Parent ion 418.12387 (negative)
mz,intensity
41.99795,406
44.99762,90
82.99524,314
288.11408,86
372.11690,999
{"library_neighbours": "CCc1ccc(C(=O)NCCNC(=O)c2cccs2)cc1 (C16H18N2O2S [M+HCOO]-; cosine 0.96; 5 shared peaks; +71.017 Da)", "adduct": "[M+HCOO]-", "formula": "C19H20FN3O2S", "fragments": "372.11690 C19H19FN3O2S-; 41.99795 CNO-", "name": "N-[(3-FLUOROPHENYL)METHYL]-6-(THIOPHENE-2-AMIDO)-2-AZABICYCLO[2.2.1]HEPTANE-2-CARBOXAMIDE", "smiles": "O=C(NC1CC2CC1N(C(=O)NCc1cccc(F)c1)C2)c1cccs1", "instrument": "Orbitrap ID-X", "collision_energy": "NCE 15/20/60 merged"}
